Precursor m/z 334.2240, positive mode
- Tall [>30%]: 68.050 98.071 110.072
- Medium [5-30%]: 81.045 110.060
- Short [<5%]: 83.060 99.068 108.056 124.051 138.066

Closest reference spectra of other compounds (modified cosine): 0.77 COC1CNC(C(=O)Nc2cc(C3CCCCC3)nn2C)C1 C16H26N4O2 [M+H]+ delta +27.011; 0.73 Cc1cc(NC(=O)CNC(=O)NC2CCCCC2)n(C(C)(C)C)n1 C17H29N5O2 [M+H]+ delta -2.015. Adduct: [M+H]+. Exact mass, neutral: 333.2165. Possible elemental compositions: C17H27N5O2 (+0.7 ppm), C12H27F4N5O (+4.7 ppm), C16H32ClN3O2 (-4.7 ppm), C15H26F3N5 (+8.1 ppm); 11 CHNOPSFCl formulas within 10 ppm. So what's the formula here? C17H27N5O2. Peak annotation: 110.072 C5H8N3+; 110.060 C6H8NO+; 108.056 C5H6N3+; 98.071 C4H8N3+; 81.045 C4H5N2+; 68.050 C4H6N+. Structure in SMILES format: Cc1cc(NC(=O)CN(C)Cc2c(C)noc2C)n(C(C)(C)C)n1. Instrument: Bruker timsTOF Pro 2. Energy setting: 60 eV. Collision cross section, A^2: 178.8.
